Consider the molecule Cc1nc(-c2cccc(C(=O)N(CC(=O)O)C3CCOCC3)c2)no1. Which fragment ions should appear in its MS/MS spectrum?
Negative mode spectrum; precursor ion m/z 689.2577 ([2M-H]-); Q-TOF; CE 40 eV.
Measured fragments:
	344.1257 ... 100 C17H18N3O5-
	300.1364 ... 19 C16H18N3O3-
	258.1245 ... 21 C14H16N3O2-
	257.1173 ... 4
	256.1090 ... 8 C14H14N3O2-
	231.1149 ... 8
CCS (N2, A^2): 247.9
